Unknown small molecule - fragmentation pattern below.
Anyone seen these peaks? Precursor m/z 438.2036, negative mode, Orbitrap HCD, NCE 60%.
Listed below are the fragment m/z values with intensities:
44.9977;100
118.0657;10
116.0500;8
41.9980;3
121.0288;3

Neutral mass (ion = [M+HCOO]-): 438.2036 - 44.9982 = 393.2054 Da.
Within 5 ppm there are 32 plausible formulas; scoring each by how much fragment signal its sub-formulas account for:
C23H27N3O3 +0.4 ppm, 100%
C21H29F2N3S +0.9 ppm, 100%
C16H27N9OS -1.3 ppm, 100%
Tie-break: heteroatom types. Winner C23H27N3O3 (+0.4 ppm, RDBE 12); runner-up C21H29F2N3S needs more element kinds.
Fragment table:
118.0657 C8H8N-, loss of C16H20N2O5
116.0500 C8H6N-, loss of C16H22N2O5
Give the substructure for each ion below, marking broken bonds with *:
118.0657 *N1CCc2ccccc21
116.0500 *N1CCc2ccccc21
What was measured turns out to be CC(C(=O)NCc1ccc(C(=O)N2CCOCC2)cc1)N1CCc2ccccc21, i.e. C23H27N3O3.
